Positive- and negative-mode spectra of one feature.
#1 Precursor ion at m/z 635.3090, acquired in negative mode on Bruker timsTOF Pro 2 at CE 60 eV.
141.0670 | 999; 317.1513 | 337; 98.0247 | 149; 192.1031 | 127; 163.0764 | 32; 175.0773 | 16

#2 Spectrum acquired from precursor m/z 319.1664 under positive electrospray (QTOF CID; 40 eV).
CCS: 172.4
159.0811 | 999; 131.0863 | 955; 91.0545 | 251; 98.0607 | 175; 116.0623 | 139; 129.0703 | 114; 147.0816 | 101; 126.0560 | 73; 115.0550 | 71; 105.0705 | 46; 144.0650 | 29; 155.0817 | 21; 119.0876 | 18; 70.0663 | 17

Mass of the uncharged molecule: 318.1581 from 635.3090 as [2M-H]-; 318.1591 from 319.1664 as [M+H]+.
formula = C17H22N2O4
fragments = from the [M+H]+ precursor, 159.0811 C11H11O+; 131.0863 C10H11+; 116.0623 C9H8+; 98.0607 C5H8NO+; 91.0545 C7H7+
smiles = Cc1cccc(CC(CNC(=O)C2CC(=O)N(C)C2)C(=O)O)c1
